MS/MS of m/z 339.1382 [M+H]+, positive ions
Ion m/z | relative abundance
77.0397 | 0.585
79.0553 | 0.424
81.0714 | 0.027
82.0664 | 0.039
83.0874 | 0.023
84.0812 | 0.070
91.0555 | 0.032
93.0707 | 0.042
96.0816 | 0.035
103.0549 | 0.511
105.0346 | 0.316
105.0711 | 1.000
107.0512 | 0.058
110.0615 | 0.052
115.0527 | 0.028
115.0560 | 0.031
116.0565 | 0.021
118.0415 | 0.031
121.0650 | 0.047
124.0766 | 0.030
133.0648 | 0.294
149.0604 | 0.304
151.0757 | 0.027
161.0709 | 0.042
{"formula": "C16H22N2O4S", "smiles": "CC1(C)NC(=O)CCC1NS(=O)(=O)c1ccc2c(c1)CCCO2", "instrument": "Bruker timsTOF Pro 2", "collision_energy": "60 eV", "ccs": "181.4"}
